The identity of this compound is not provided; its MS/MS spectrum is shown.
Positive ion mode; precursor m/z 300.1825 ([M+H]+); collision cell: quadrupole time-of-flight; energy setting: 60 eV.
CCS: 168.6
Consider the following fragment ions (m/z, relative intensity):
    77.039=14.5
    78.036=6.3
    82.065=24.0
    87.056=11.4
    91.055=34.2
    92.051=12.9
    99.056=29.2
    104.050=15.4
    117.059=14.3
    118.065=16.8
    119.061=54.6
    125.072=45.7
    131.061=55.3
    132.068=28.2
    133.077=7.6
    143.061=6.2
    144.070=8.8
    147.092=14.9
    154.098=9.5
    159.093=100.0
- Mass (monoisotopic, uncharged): 299.1746
- Elemental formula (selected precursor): C16H22N5O+
- Main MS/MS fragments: 159.093 C10H11N2+; 131.061 C8H7N2+; 125.072 C6H9N2O+; 119.061 C7H7N2+; 99.056 C4H7N2O+
- formula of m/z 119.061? C7H7N2+
- What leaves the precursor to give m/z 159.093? C6H11N3O
- Key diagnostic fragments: 77.039 = phenyl
- Neutral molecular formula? C16H21N5O
- What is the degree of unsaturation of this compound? 9
- What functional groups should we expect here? tertiary amine, urea, benzene ring, imidazole
- Structure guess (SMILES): CCn1c(CN2CC(N3CCNC3=O)C2)nc2ccccc21
